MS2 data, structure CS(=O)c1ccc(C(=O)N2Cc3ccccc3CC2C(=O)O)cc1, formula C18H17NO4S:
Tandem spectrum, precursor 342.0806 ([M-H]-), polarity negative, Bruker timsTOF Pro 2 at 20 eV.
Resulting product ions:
124.0001 3% (C6H4OS-), 130.0669 16% (C9H8N-), 139.0225 13% (C7H7OS-)
150.0013 3% (C7H4NOS-), 151.9946 8% (C7H4O2S-), 158.0611 5% (C10H8NO-)
255.0723 30%, 265.0574 4%, 270.0959 19% (C16H16NOS-)
282.0586 9% (C16H12NO2S-), 283.0674 63% (C16H13NO2S-), 296.0748 4% (C17H14NO2S-)
298.0905 100% (C17H16NO2S-), 342.0803 69% (C18H16NO4S-)
Ion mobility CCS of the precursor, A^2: 189.7
